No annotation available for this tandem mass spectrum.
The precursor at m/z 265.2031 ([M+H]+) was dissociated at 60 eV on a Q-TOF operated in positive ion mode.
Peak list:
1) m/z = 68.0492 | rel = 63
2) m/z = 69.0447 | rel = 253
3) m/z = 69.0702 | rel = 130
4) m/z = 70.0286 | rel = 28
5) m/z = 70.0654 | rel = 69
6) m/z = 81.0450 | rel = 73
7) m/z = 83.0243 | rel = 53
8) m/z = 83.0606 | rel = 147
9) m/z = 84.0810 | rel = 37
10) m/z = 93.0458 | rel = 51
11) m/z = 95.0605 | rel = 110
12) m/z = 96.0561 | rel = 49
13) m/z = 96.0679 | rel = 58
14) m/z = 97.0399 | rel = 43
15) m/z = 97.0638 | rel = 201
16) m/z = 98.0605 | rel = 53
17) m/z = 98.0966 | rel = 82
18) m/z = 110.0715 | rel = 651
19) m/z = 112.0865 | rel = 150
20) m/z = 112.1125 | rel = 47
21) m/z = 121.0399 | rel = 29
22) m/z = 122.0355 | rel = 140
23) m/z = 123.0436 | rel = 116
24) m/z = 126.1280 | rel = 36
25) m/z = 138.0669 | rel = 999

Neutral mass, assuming [M+H]+: 265.2031 - 1.0073 = 264.1958 Da.
My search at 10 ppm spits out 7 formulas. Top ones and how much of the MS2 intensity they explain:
C11H25FN4O2 -1.3 ppm, 12%
C14H24N4O +3.1 ppm, 100%
C12H29N2O2P -3.2 ppm, 11%
C7H21FN10 +8.9 ppm, 34%
Peak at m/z 138.0669: consistent with C6H8N3O+ from C14H24N4O, impossible for C7H21FN10.
Assigned: C14H24N4O; ppm error +3.1; rings + double bonds 5.
Main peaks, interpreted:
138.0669 C6H8N3O+, loss of C8H17N
112.0865 C5H10N3+, loss of C9H15NO
110.0715 C5H8N3+, loss of C9H17NO
97.0638 C6H9O+, loss of C8H16N4
69.0447 C3H5N2+, loss of C11H20N2O
Hence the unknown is Cc1cc(NC(=O)N2CCCCC2C(C)C)nn1C, corresponding to C14H24N4O.
